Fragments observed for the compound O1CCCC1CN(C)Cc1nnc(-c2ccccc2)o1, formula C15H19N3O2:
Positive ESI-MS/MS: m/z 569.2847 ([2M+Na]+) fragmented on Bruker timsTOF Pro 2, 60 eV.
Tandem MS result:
296.137 : 1.00
128.107 : 0.33
84.082 : 0.04
CCS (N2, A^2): 233.1
